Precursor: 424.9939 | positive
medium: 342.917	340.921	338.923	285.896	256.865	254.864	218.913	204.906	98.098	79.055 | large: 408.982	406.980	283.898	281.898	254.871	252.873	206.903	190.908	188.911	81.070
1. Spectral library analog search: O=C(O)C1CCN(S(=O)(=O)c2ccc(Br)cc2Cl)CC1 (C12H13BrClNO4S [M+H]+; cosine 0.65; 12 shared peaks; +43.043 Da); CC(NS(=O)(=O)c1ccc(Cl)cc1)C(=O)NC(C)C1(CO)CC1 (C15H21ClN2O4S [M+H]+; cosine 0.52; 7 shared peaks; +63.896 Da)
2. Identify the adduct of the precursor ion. [M+H]+
3. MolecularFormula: C14H18BrClN2O4S
4. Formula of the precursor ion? C14H19BrClN2O4S+
5. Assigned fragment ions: 406.980 C14H17BrClN2O3S+; 283.898 C9H3BrNO3S+; 281.898 C7H6BrClNO2S+; 252.873 C6H3BrClO2S+; 81.070 C6H9+
6. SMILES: CC1(O)CCN(C(=O)CNS(=O)(=O)c2ccc(Br)cc2Cl)CC1
7. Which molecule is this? 4-bromo-2-chloro-N-[2-(4-hydroxy-4-methylpiperidin-1-yl)-2-oxoethyl]benzene-1-sulfonamide
8. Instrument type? Bruker timsTOF Pro 2
9. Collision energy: 20/40/60 eV combined
10. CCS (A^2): 188.4
